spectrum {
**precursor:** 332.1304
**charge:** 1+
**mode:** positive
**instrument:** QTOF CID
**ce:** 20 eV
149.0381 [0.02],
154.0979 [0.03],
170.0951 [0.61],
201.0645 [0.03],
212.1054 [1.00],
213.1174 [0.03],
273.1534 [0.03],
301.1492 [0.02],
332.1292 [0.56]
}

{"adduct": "[M+Na]+", "neutral_mass": "309.1399", "candidate_formulas": "C16H21ClFN3 (+1.2 ppm), C16H23NO3S (+4.3 ppm), C9H17F6N5 (+7.6 ppm), C13H21F2NO5 (+7.8 ppm); 25 CHNOPSFCl formulas within 10 ppm", "formula": "C16H23NO3S", "fragments": "212.1054 C12H15NNaO+; 170.0951 C10H13NNa+", "smiles": "CC(C)(C)S(=O)(=O)CC(=O)N1CCCC1c1ccccc1", "name": "2-(2-methylpropane-2-sulfonyl)-1-(2-phenylpyrrolidin-1-yl)ethan-1-one"}
